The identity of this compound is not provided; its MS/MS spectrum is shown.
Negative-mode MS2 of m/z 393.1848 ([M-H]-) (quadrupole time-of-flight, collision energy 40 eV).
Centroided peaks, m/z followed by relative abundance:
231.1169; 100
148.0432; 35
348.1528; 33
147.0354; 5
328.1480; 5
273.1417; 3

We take [M-H]-, so the intact neutral weighs 393.1848 + 1.0073 = 394.1921 Da.
Against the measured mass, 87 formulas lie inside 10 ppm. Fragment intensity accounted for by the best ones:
C21H23FN6O +0.9 ppm, 100%
C20H30N2O4S -1.4 ppm, 100%
C16H23F5N6 +4.2 ppm, 100%
C20H30N2O4S and C16H23F5N6 tie on the fragments. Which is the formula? C20H30N2O4S (-1.4 ppm, RDBE 7).
Going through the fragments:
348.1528 C18H24N2O3S-, loss of C2H5O
231.1169 C10H19N2O2S-, loss of C10H10O2
148.0432 C5H10NO2S-, loss of C15H19NO2
147.0354 C5H9NO2S-, loss of C15H20NO2
Bond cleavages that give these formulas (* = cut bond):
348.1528 *c1cccc(CC(=O)N2CCCC(S(=O)(=O)NC3CCCC3)C2)c1
231.1169 *N1CCCC(S(=O)(=O)NC2CCCC2)C1
148.0432 *S(=O)(=O)NC1CCCC1
147.0354 *S(=O)(=O)NC1CCCC1
Identification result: N-cyclopentyl-1-{2-[3-(methoxymethyl)phenyl]acetyl}piperidine-3-sulfonamide (C20H30N2O4S) with SMILES C1CCC(S(=O)(=O)NC2CCCC2)CN1C(=O)Cc1cccc(COC)c1.
